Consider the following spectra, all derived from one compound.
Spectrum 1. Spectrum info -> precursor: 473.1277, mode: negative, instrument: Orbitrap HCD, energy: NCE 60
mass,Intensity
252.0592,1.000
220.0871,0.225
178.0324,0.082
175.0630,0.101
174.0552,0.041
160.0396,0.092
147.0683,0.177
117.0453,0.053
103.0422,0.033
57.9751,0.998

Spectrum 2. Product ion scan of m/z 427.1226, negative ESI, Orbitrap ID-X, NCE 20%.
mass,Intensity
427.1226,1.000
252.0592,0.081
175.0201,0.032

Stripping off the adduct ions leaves 428.1295 from 473.1277 as [M+HCOO]-; 428.1299 from 427.1226 as [M-H]-.
Q: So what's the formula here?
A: C24H20N4O2S
Q: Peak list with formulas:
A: from the [M+HCOO]- precursor, 252.0592 C14H10N3S-, 220.0871 C14H10N3-, 178.0324 C9H8NOS-, 103.0422 C7H5N-
Q: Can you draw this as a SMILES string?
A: CC(=O)Nc1ccc(C(=O)CSc2nnc(-c3ccccc3)n2-c2ccccc2)cc1
